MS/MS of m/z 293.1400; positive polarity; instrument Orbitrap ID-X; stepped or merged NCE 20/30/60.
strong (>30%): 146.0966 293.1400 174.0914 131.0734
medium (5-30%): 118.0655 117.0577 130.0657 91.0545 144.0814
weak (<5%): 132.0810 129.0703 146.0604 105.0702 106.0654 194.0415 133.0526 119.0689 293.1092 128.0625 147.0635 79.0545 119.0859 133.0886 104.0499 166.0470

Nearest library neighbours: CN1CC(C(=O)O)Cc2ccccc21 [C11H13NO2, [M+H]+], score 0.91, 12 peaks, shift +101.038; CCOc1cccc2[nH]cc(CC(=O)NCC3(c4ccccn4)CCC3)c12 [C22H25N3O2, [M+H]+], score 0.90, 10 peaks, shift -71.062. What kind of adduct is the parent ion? [M+H]+. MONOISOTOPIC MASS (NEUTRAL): 292.1324. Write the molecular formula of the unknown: C17H16N4O. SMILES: CC1Cc2ccccc2N1C(=O)Cn1nnc2ccccc21.
